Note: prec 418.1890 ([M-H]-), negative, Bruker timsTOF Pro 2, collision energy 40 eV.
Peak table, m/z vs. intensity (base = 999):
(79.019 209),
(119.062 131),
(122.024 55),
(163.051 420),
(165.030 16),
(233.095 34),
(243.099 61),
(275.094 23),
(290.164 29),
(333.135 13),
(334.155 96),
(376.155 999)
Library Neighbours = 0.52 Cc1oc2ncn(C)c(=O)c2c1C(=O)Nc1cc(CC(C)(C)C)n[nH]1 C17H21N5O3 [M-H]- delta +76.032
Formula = C23H25N5O3
Precursor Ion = C23H24N5O3-
Rdbe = 14
Smiles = Cc1oc2ncn(C)c(=O)c2c1C(=O)Nc1cc(C(C)(C)C)nn1Cc1ccccc1
